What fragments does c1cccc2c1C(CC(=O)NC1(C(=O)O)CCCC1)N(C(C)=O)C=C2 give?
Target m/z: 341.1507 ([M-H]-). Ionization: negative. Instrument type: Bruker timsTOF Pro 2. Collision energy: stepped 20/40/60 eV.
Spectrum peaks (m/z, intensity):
126.0914:3 128.0722:100 170.0824:11 299.1405:10 341.1514:90
CCS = 186.2
